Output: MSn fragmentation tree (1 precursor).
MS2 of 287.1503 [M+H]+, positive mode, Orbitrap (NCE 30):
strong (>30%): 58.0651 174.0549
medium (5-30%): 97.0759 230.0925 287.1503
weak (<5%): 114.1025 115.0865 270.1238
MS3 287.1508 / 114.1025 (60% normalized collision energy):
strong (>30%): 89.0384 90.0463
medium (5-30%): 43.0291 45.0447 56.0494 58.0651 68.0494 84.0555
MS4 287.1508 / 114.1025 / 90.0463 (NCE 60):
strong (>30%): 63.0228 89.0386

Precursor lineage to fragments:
C15H19N4O2+, minus C10H7NO2 gives C5H12N3+
1. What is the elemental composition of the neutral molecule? C15H18N4O2
2. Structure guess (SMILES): CNC(C)Cc1noc(-c2ccc3c(c2)CCC(=O)N3)n1
